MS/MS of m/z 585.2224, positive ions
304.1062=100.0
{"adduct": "[2M+Na]+", "formula": "C16H15N3O2", "fragments": "304.1062 C16H15N3NaO2+", "instrument": "Bruker timsTOF Pro 2", "collision_energy": "20 eV", "ccs": "231.8"}
